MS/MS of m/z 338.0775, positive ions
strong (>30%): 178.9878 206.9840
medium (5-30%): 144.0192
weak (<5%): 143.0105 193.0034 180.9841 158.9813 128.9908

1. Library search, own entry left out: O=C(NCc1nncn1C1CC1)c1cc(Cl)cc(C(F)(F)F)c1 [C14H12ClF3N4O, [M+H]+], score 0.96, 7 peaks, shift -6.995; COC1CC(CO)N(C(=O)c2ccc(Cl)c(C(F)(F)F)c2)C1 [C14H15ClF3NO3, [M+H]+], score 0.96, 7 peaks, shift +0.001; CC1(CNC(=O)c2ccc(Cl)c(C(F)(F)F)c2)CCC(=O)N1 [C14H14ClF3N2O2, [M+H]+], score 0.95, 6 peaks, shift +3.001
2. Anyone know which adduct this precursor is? [M+H]+
3. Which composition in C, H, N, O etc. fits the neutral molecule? C14H15ClF3NO3
4. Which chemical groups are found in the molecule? amide; alcohol; methoxy; benzene ring; pyrrolidine; trifluoromethyl; aryl chloride
5. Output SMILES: c1(C(F)(F)F)ccc(C(=O)N2CC(OC)CC2CO)c(Cl)c1
6. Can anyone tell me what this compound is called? [(2S,4S)-1-[2-chloro-4-(trifluoromethyl)benzoyl]-4-methoxypyrrolidin-2-yl]methanol
7. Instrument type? Bruker timsTOF Pro 2
8. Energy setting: 60 eV
